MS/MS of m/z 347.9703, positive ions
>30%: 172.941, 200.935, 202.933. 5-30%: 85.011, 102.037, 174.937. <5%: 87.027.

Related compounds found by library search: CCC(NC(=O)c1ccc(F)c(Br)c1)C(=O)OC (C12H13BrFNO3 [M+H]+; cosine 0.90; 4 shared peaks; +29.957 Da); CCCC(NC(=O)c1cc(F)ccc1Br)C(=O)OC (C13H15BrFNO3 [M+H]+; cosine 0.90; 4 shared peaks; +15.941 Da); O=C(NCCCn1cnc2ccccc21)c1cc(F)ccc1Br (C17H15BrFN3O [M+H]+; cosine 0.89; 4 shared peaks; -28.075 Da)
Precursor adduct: [M+H]+
Neutral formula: C12H11BrFNO3S
Structure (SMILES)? O=C(NC1(C(=O)O)CCSC1)c1cc(F)cc(Br)c1
Common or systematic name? 3-(3-bromo-5-fluorobenzamido)thiolane-3-carboxylic acid
MS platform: Bruker timsTOF Pro 2
Collision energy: 40 eV
Collision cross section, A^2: 165.8
